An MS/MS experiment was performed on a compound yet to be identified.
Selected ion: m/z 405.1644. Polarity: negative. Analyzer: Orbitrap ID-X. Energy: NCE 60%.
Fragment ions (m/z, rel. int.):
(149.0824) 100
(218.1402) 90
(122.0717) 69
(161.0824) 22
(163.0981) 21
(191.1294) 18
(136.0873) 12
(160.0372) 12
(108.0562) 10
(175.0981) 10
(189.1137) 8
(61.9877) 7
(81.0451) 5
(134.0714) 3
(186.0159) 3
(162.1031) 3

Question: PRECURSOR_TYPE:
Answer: [M-H]-
Question: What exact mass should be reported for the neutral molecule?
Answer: 406.1729
Question: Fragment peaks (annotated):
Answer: 218.1402 C11H16N5-; 163.0981 C8H11N4-; 161.0824 C8H9N4-; 149.0824 C7H9N4-; 122.0717 C6H8N3-
Question: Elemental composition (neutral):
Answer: C19H21F3N6O
Question: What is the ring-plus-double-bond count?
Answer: 11
Question: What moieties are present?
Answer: urea, benzene ring, piperazine, trifluoromethyl
Question: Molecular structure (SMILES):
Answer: CC1CN=C2C=C(N3CCN(C(=O)Nc4ccc(C(F)(F)F)cc4)CC3)N=CN21
Question: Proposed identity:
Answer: 4-{3-METHYL-2H,3H-IMIDAZO[1,2-C]PYRIMIDIN-7-YL}-N-[4-(TRIFLUOROMETHYL)PHENYL]PIPERAZINE-1-CARBOXAMIDE
